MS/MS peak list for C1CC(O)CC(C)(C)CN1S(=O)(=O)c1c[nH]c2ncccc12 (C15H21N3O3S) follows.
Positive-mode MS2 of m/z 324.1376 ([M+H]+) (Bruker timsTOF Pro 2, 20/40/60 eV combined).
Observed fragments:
324.138:100[C15H22N3O3S+] 118.053:46[C7H6N2+] 119.060:28[C7H7N2+] 133.040:21 135.056:19 142.123:18[C8H16NO+] 181.007:17[C7H5N2O2S+] 126.128:12[C8H16N+] 306.128:10[C15H20N3O2S+] 117.045:8[C7H5N2+] 124.112:6[C8H14N+] 91.042:6 183.019:6 92.049:4 113.097:3[C7H13O+]
Ion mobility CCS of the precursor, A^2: 180.2
